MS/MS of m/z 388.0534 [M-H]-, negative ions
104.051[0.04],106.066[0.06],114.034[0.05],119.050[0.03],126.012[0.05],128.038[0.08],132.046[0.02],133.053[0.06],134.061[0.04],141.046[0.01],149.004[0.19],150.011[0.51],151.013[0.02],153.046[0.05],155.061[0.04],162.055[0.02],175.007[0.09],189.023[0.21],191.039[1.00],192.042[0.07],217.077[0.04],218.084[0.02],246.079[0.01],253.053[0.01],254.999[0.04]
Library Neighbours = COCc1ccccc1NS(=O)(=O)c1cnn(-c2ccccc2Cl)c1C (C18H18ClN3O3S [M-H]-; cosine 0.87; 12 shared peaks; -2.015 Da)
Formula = C18H16ClN3O3S
Smiles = Cc1c(S(=O)(=O)Nc2ccc3c(c2)COC3)cnn1-c1ccccc1Cl
Instrument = Bruker timsTOF Pro 2
Collision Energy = 60 eV
Ccs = 191.2
